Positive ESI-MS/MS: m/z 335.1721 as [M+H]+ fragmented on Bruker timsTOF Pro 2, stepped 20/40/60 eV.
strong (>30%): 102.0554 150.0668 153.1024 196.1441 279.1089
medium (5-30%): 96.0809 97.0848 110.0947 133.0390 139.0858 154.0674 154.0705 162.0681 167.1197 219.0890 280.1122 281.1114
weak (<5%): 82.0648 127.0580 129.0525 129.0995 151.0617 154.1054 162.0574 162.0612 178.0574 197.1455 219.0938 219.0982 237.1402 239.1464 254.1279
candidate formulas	C16H22N4O4 (+2.1 ppm), C14H27N2O5P (-2.8 ppm), C14H27FN4S2 (-3.9 ppm); 33 CHNOPSFCl formulas within 10 ppm
formula	C16H22N4O4
fragments	279.1089 C12H15N4O4+; 219.0890 C10H11N4O2+; 162.0681 C8H8N3O+; 153.1024 C8H13N2O+; 150.0668 C7H8N3O+; 139.0858 C7H11N2O+; 110.0947 C7H12N+; 102.0554 C4H8NO2+
rdbe	8
smiles	COC(=O)CN(CC(=O)Nc1ccc2[nH]c(=O)[nH]c2c1)C(C)(C)C
name	methyl 2-[tert-butyl({[(2-oxo-2,3-dihydro-1H-1,3-benzodiazol-5-yl)carbamoyl]methyl})amino]acetate
